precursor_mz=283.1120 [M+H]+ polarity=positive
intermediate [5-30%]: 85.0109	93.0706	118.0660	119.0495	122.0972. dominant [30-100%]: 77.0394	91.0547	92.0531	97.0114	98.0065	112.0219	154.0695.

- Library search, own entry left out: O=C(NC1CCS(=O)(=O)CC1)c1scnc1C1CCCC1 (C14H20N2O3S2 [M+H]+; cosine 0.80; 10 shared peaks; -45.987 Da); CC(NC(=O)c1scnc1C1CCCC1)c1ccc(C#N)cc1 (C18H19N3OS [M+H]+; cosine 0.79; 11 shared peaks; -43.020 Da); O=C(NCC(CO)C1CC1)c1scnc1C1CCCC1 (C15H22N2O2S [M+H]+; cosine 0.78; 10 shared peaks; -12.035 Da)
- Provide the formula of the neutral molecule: C13H18N2O3S
- What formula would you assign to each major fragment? 154.0695 C8H12NS+; 112.0219 C5H6NS+; 98.0065 C4H4NS+
- RDB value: 6
- SMILES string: CC(C(=O)O)N(C)C(=O)c1scnc1C1CCCC1
- MS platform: Bruker timsTOF Pro 2
- Energy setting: 60 eV
- CCS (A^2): 163.3
